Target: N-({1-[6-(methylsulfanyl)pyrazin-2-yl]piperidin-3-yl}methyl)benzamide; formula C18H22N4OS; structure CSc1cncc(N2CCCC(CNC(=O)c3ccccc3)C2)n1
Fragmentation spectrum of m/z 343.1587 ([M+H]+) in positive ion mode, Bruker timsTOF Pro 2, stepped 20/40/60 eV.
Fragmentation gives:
105.0342 100%, 343.1595 99%, 77.0388 47%, 168.0597 8%, 222.1061 6%, 154.0441 4%, 208.0909 3%
Collision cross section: 180.3
